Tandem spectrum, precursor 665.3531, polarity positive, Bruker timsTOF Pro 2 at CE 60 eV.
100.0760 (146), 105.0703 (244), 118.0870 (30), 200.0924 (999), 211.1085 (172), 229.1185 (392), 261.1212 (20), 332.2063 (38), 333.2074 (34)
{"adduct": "[2M+H]+", "formula": "C18H24N2O4", "smiles": "CC(c1ccccc1)N1CC(C(=O)N2CC(O)CC2CO)CC1=O"}
